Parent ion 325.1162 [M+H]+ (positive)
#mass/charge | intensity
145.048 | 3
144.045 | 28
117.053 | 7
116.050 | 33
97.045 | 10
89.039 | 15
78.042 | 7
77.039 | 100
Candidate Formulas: C16H15F3N2O2 (+1.1 ppm), C14H12N8O2 (+1.9 ppm), C13H16F4N2O3 (-2.4 ppm), C18H16N2O4 (-6.4 ppm); 63 CHNOPSFCl formulas within 10 ppm
Formula: C16H15F3N2O2
Fragments: 144.045 C9H6NO+, 116.050 C8H6N+, 97.045 C6H6F+, 77.039 C6H5+
Smiles: O=C(c1cc(-c2ccccc2)no1)N1CCCC(C(F)(F)F)C1
Instrument: Bruker timsTOF Pro 2
Collision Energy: 60 eV
Ccs: 172.0
